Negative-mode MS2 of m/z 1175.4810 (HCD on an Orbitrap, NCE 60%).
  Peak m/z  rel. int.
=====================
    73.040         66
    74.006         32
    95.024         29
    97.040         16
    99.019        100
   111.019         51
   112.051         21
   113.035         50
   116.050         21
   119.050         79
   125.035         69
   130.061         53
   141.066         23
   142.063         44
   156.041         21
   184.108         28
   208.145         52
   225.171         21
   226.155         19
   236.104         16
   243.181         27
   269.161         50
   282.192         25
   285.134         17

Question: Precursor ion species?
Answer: [M+HCOO]-
Question: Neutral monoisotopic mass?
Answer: 1130.4830
Question: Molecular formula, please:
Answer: C57H70N12O9S2
Question: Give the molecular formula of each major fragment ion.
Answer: 116.050 C8H6N-
Question: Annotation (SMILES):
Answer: CC(C)C1NC(=O)C(CCCCN)NC(=O)C(Cc2c[nH]c3ccccc23)NC(=O)C(Cc2ccc(O)cc2)NC(=O)C(NC(=O)C(N)Cc2ccccc2)CSSCC(C(=O)NC(Cc2c[nH]c3ccccc23)C(N)=O)NC1=O
Question: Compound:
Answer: Vapreotide
